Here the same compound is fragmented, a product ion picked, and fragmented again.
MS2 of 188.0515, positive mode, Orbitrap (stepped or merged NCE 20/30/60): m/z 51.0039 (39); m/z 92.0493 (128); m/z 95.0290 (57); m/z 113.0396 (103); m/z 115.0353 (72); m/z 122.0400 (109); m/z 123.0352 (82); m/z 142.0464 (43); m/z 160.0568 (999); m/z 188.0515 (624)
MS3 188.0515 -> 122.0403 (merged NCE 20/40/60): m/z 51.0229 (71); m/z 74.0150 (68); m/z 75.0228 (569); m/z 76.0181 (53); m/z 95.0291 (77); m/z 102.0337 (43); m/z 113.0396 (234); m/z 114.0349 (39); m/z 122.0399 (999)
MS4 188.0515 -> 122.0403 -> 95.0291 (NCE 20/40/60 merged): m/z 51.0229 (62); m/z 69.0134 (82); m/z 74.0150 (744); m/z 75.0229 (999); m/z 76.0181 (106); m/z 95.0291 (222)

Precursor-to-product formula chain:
C8H8F2NO2+ -(CH3FO2)-> C7H5FN+ -(CHN)-> C6H4F+
adduct: [M+H]+
formula: C8H7F2NO2
smiles: Cc1cc(C(=O)O)ncc1C(F)F
